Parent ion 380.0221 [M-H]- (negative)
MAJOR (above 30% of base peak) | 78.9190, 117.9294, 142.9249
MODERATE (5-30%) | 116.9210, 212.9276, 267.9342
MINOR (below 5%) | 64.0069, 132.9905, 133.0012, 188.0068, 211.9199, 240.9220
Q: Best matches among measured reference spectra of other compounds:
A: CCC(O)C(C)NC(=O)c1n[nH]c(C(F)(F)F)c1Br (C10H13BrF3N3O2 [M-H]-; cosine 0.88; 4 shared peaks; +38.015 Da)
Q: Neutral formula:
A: C13H15BrF3N3O2
Q: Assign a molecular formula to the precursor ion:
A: C13H14BrF3N3O2-
Q: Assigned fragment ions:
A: 267.9342 C6H2BrF3N3O-, 212.9276 C4HBrF3N2-, 142.9249 C3BrN2-, 133.0012 C4F3N2-, 78.9190 Br-
Q: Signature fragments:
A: 78.9190 = bromide
Q: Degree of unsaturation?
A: 6
Q: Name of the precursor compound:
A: 4-bromo-3-[2-(oxan-4-yl)azetidine-1-carbonyl]-5-(trifluoromethyl)-1H-pyrazole
Q: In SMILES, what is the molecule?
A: O=C(c1n[nH]c(C(F)(F)F)c1Br)N1CCC1C1CCOCC1
Q: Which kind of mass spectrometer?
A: Bruker timsTOF Pro 2
Q: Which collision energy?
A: 60 eV
Q: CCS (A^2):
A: 173.1
